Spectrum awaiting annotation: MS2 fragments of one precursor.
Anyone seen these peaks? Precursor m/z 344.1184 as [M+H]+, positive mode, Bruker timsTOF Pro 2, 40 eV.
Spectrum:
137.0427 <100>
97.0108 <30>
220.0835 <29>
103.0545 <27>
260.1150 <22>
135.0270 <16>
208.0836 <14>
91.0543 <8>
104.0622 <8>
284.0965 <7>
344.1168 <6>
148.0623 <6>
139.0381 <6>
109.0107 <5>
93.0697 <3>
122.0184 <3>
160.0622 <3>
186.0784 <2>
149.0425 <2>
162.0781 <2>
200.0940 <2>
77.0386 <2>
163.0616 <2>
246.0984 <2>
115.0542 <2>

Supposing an [M+H]+ ion, M works out to 344.1184 - 1.0073 = 343.1111 Da.
72 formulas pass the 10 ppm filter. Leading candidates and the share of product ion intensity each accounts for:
C13H18FN5O3S -0.9 ppm, 100%
C14H22N3O3PS -2.4 ppm, 99%
C16H17N5O2S +2.4 ppm, 100%
C13H15F2N5O4 +5.6 ppm, 100%
Both C16H17N5O2S and C13H15F2N5O4 account for the product ions equally. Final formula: C16H17N5O2S (+2.4 ppm, RDBE 11).
Fragment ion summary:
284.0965 C14H14N5S+, loss of C2H4O2
260.1150 C12H14N5O2+, loss of C4H4S
220.0835 C9H10N5O2+, loss of C7H8S
208.0836 C8H10N5O2+, loss of C8H8S
148.0623 C6H6N5+, loss of C10H12O2S
137.0427 C8H9S+, loss of C8H9N5O2
135.0270 C8H7S+, loss of C8H11N5O2
109.0107 C6H5S+, loss of C10H13N5O2
97.0108 C5H5S+, loss of C11H13N5O2
Confirmed: COC(=O)Cn1ncc2c(N3CCCC3c3ccsc3)ncnc21 (C16H17N5O2S).
